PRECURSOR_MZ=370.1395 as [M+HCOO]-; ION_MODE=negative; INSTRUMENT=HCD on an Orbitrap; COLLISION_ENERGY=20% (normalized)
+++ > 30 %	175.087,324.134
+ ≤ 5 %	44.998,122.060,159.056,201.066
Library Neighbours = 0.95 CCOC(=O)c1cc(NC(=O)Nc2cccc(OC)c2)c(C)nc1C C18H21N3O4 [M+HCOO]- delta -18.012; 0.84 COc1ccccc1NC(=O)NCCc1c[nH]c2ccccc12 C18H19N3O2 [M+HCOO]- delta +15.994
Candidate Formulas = C14H15N9O (+4.1 ppm), C18H19N3O3 (-4.1 ppm), C15H29Cl2NS (+4.7 ppm); 21 CHNOPSFCl formulas within 5 ppm
Formula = C18H19N3O3
Precursor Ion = C19H20N3O5-
Neutral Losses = CH2O2 (formic acid from the adduct) to 324.134
Groups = amide, methoxy, urea, benzene ring
Smiles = COc1ccc(NC(=O)Nc2ccc3c(c2)CCN3C(C)=O)cc1
